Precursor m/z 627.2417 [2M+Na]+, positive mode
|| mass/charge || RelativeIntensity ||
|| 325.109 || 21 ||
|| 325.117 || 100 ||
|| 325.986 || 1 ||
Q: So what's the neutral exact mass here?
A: 302.1267
Q: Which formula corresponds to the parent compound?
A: C16H18N2O4
Q: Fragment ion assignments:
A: 325.117 C16H18N2NaO4+
Q: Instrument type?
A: Bruker timsTOF Pro 2
Q: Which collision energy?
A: 20 eV
Q: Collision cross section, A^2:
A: 229.2
